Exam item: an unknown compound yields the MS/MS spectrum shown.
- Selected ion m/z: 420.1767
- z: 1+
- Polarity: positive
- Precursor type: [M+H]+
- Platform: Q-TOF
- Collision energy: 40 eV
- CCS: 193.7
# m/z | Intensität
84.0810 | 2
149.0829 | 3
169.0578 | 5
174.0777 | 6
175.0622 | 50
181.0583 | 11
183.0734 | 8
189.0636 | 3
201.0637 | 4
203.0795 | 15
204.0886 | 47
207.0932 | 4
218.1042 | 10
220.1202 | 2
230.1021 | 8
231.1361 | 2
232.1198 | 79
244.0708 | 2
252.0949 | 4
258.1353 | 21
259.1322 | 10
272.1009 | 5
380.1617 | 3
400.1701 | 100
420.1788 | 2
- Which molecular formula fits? C19H20F3N7O
- Which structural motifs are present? amide; aniline nitrogen; pyridine; pyrimidine; trifluoromethyl
- Structure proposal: Cc1cc(C)n2nc(C(=O)N3CCCN(c4ccc(C(F)(F)F)cn4)CC3)nc2n1
